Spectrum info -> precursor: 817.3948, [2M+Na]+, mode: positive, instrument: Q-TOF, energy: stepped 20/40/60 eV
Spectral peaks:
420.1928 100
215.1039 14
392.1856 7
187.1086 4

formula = C20H24FN7O
smiles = Cc1nnnn1C(Cc1ccc(F)cc1)C(=O)N1CCC(Cc2cnn(C)c2)C1
